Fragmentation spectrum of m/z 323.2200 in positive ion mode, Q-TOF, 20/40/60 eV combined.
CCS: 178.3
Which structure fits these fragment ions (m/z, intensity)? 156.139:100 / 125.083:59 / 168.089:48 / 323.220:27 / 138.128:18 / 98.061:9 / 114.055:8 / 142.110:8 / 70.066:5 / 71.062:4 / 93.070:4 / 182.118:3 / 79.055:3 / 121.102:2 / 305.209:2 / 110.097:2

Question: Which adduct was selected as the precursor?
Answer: [M+H]+
Question: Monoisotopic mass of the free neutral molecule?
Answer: 322.2117
Question: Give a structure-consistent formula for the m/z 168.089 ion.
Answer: C6H10N5O+
Question: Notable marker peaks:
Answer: 70.066 = pyrrolinium (proline/pyrrolidine immonium)
Question: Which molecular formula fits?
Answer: C15H26N6O2
Question: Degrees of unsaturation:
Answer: 6
Question: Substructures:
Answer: alcohol, aniline nitrogen, urea, pyrrolidine
Question: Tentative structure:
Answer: CN(C)c1nnc(CNC(=O)N2CCCC2C2CCCC2O)[nH]1
